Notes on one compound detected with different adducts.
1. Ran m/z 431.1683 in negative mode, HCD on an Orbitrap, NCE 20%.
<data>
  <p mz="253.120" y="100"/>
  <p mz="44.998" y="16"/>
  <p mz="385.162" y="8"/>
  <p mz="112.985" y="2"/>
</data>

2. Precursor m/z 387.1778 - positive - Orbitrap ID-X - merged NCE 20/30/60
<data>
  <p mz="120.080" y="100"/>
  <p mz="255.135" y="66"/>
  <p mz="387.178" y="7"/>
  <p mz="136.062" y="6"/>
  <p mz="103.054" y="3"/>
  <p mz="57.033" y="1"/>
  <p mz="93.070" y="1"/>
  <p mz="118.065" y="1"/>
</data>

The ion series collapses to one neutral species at 386.1701 from 431.1683 as [M+HCOO]-; 386.1705 from 387.1778 as [M+H]+.
formula: C18H22N6O4
fragments: from the [M+H]+ precursor, 255.135 C13H15N6+; 136.062 C5H6N5+; 120.080 C8H10N+
smiles: Nc1ccc(CCNc2ncnc3c2ncn3C2OC(CO)C(O)C2O)cc1
name: APNEA
